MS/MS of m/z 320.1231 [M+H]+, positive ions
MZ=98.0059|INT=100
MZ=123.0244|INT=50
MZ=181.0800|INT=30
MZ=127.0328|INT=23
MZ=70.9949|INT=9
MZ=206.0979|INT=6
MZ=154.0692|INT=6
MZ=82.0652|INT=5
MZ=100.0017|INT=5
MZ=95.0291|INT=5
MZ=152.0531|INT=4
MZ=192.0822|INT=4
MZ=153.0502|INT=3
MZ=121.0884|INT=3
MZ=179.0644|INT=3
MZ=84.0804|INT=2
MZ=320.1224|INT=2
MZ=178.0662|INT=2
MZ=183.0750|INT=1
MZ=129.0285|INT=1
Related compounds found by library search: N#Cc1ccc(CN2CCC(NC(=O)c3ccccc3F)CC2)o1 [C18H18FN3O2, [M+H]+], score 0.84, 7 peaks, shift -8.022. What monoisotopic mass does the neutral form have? 319.1155. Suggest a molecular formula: C16H18FN3OS. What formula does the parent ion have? C16H19FN3OS+. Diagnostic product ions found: 84.0804 = tetrahydropyridinium (piperidine type). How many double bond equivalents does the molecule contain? 9. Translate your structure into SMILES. O=C(NC1CCN(Cc2cscn2)CC1)c1ccc(F)cc1. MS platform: Bruker timsTOF Pro 2. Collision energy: 40 eV. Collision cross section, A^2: 173.4.
